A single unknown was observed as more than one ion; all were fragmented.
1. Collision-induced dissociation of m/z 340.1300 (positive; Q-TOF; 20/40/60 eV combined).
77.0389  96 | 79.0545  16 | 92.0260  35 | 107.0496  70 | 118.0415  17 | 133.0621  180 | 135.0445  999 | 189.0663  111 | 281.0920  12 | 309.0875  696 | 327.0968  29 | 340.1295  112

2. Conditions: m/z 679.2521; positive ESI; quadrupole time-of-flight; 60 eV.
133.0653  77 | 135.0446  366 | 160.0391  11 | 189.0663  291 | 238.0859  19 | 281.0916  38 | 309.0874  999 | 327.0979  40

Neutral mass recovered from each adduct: 339.1227 from 340.1300 as [M+H]+, 339.1224 from 679.2521 as [2M+H]+.
Formula: C18H17N3O4
Fragments: from the [2M+H]+ precursor, 309.0874 C17H13N2O4+, 281.0916 C16H13N2O3+, 189.0663 C10H9N2O2+, 135.0446 C8H7O2+
Smiles: CNC(=O)c1cccc(OCc2nnc(-c3ccc(OC)cc3)o2)c1
